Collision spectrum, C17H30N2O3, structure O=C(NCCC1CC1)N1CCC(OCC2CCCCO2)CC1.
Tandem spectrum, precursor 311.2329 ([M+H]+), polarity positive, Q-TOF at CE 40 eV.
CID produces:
mz_values = [79.055,81.070,82.065,84.081,99.081,110.060,112.076,128.071];
intensity_values = [92,409,39,1000,128,381,40,71];
CCS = 172.8
